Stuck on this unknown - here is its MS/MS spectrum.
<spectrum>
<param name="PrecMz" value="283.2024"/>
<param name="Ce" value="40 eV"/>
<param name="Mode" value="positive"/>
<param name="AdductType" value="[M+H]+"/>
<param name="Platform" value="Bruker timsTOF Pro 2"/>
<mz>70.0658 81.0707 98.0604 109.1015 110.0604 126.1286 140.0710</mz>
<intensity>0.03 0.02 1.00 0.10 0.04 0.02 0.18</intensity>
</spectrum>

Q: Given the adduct [M+H]+, what is the neutral mass? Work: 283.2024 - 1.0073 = 282.1951 Da.
Accurate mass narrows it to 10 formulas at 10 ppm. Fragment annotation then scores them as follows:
C15H26N2O3 +2.8 ppm, 95%
C13H23FN6 -6.0 ppm, 7%
C15H26F4 -6.9 ppm, 0%
C13H23FN6 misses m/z 140.0710; C15H26N2O3 gets it as C7H10NO2+.
Note: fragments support C15H26N2O3 best. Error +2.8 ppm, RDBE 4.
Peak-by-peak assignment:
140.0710 C7H10NO2+, loss of C8H17NO
110.0604 C6H8NO+, loss of C9H19NO2
109.1015 C8H13+, loss of C7H14N2O3
98.0604 C5H8NO+, loss of C10H19NO2
Result: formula C15H26N2O3, SMILES C1(C)(C)CCCC1(O)CNC(=O)CC1CCCC(=O)N1
A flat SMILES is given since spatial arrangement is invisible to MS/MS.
